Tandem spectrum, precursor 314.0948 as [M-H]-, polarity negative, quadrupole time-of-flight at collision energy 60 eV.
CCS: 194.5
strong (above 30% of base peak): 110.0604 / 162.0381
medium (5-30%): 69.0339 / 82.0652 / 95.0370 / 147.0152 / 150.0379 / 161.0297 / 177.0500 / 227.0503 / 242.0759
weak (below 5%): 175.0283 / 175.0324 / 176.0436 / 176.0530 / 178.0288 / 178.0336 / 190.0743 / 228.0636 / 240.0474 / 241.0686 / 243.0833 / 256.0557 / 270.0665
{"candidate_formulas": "C9H20ClFN5O2P (-2.0 ppm), C16H17N3O2S (-6.6 ppm), C14H14ClN7 (+6.8 ppm); 51 CHNOPSFCl formulas within 10 ppm", "formula": "C16H17N3O2S", "rdbe": "10", "groups": "amide; benzene ring; thiazole", "smiles": "CCc1nc(C)c(C(=O)Nc2nc3c(C)cc(C)cc3s2)o1"}
